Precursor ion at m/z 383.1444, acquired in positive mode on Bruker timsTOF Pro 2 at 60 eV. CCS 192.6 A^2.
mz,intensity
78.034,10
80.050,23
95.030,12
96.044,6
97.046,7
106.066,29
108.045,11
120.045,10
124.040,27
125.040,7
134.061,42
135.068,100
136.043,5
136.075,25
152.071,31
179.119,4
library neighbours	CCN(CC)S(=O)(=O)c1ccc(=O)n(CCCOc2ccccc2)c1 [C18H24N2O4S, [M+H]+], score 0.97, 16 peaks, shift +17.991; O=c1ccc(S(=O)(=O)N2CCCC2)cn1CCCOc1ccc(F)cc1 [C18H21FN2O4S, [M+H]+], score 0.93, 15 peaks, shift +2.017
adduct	[M+H]+
formula	C18H23FN2O4S
precursor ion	C18H24FN2O4S+
fragments	136.043 C4H10NO2S+, 135.068 C8H9NO+, 134.061 C8H8NO+, 106.066 C7H8N+, 97.046 C6H6F+, 96.044 C5H6NO+, 95.030 C6H4F+
groups	sulfonamide, benzene ring, pyridine, aryl fluoride
smiles	CCN(CC)S(=O)(=O)c1ccc(=O)n(CCCOc2ccc(F)cc2)c1
